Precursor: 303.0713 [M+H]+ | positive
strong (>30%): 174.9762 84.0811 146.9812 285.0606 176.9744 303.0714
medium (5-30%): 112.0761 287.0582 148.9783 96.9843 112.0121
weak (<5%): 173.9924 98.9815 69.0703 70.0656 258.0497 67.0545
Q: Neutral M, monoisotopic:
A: 302.0634
Q: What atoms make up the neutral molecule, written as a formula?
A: C13H13ClF2N2O2
Q: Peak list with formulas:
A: 285.0606 C13H12ClF2N2O+, 174.9762 C7H2ClF2O+, 146.9812 C6H2ClF2+, 112.0761 C6H10NO+, 84.0811 C5H10N+
Q: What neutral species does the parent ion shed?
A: H2O (water) to 285.0606
Q: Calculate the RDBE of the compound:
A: 7
Q: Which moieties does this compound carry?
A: amide; lactam; benzene ring; aryl fluoride; aryl chloride
Q: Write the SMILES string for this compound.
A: O=C(NC1CCCCNC1=O)c1cc(F)c(F)cc1Cl
Q: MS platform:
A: Bruker timsTOF Pro 2
Q: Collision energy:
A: stepped 20/40/60 eV
Q: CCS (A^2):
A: 161.3
